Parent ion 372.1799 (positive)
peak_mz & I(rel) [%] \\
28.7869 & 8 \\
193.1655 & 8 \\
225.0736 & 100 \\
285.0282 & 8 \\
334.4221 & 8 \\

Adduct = [M+Na]+
Neutral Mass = 349.1903
Formula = C20H23N5O
Rdbe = 12
Smiles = CC(C)c1nnc2ccc(NC(=O)N(C)C3CCc4ccccc43)cn12
Instrument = Bruker timsTOF Pro 2
Collision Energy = 20 eV
Ccs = 208.4
